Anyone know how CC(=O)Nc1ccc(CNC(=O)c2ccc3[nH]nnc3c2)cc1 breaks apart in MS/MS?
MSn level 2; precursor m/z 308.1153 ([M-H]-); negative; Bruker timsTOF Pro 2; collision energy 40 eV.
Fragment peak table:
M/Z	I(rel)	assignment
90.036	0.17	C6H4N-
117.033	0.05	C8H5O-
118.041	1.00	C6H4N3-
161.047	0.25	C7H5N4O-
CCS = 186.3
